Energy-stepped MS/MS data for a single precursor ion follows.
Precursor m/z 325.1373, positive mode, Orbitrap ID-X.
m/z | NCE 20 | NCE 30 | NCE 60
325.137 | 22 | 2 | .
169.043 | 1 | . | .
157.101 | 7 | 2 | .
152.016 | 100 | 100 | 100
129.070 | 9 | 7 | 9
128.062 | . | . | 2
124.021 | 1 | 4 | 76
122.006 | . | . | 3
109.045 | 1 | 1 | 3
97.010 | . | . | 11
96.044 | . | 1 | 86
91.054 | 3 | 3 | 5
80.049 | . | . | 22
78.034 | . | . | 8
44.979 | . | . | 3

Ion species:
[M+H]+
Which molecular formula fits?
C19H20N2OS
Canonical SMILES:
CSc1ncccc1C(=O)N1CC2(CC(c3ccccc3)C2)C1
